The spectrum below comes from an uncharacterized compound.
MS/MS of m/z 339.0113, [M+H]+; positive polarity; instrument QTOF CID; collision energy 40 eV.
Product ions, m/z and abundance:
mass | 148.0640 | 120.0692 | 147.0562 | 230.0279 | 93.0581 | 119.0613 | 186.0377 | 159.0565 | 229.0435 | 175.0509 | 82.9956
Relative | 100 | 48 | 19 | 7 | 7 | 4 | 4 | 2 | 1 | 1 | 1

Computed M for [M+H]+: 339.0113 - 1.0073 = 338.0040
Considering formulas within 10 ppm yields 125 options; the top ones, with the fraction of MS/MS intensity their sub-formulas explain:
C13H8ClFN4O2S -0.1 ppm, 100%
C10H11FN2O6S2 -0.7 ppm, 100%
C8H9Cl2FN8S +2.4 ppm, 100%
C13H10N2O5S2 +2.7 ppm, 100%
Fragment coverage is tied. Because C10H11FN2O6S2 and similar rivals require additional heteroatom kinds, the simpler C13H10N2O5S2 is chosen (+2.7 ppm; RDBE 10).
Here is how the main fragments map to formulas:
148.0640 C8H8N2O+, loss of C5H3O4S2
147.0562 C8H7N2O+, loss of C5H4O4S2
120.0692 C7H8N2+, loss of C6H3O5S2
119.0613 C7H7N2+, loss of C6H4O5S2
93.0581 C6H7N+, loss of C7H4NO5S2
Give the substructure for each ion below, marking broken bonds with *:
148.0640 *Nc1cccc2c1C(=O)NC2
147.0562 *Nc1cccc2c1C(=O)NC2
It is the C13H10N2O5S2 compound drawn as O=S(=O)(Nc1cccc2c1C(=O)NC2)c1csc(C(=O)O)c1.
